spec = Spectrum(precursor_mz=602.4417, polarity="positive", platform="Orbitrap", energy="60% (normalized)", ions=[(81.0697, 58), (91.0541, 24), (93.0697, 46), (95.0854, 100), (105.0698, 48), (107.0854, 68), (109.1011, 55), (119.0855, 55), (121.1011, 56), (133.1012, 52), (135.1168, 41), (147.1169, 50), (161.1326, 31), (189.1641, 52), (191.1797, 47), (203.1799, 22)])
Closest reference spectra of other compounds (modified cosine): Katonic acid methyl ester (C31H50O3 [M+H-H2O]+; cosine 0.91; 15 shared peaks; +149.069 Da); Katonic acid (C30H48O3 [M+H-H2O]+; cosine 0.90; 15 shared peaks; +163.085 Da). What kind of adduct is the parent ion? [M+H]+. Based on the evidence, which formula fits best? C36H59NO6. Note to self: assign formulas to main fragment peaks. 121.1011 C9H13+; 119.0855 C9H11+; 107.0854 C8H11+; 95.0854 C7H11+; 81.0697 C6H9+. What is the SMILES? C(N)(CO)(CO)COC(=O)C12CCC(C(=C)C)C1C1CCC3C4(C)CCC(OC(C)=O)C(C)(C)C4CCC3(C)C1(C)CC2.
